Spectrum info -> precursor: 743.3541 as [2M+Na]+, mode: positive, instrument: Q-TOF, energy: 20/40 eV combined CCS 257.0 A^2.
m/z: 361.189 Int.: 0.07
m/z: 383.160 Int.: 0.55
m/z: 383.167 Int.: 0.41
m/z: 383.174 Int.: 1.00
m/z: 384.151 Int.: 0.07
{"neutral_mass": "360.1811", "formula": "C19H20N8", "precursor_ion": "C38H40N16Na+"}
